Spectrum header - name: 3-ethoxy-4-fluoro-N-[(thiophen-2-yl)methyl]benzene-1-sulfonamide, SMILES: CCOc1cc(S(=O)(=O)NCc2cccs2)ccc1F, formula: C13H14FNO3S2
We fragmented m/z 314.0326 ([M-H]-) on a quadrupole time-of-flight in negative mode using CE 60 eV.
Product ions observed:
110.0180|1.00 82.9964|0.67 111.0256|0.31 64.9703|0.22 220.0238|0.10 138.0369|0.10 125.0281|0.09 126.0126|0.08
CCS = 170.2
